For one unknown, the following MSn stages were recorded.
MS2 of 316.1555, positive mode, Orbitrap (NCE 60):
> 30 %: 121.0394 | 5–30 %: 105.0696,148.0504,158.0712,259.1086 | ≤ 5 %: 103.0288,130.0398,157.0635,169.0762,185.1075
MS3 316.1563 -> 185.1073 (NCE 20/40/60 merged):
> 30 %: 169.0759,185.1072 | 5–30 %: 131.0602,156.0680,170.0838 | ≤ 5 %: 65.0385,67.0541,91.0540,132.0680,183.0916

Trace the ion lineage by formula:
C19H18N5+ -(C7H5N3)-> C12H13N2+
Note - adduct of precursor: [M+H]+. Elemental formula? C19H17N5. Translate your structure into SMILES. c1(C#N)ccnc(N2CC(n3c(C4CC4)nc4ccccc43)C2)c1.
